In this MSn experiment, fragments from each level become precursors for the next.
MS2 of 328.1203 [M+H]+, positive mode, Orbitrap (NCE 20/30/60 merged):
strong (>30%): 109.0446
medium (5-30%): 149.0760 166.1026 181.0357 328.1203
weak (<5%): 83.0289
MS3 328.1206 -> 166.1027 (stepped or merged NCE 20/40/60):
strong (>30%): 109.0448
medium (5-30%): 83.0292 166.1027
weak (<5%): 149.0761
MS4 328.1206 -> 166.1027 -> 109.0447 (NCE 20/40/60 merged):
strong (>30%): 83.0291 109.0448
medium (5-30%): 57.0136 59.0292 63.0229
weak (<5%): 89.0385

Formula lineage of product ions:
C16H15FN5O2+ -(C6H2N4O2)-> C10H13FN+ -(C3H7N)-> C7H6F+
FORMULA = C16H14FN5O2
SMILES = O=C(c1[nH]nc2c(=O)[nH]cnc12)N(Cc1ccccc1F)C1CC1
NAME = N-cyclopropyl-N-[(2-fluorophenyl)methyl]-7-oxo-1H,6H,7H-pyrazolo[4,3-d]pyrimidine-3-carboxamide
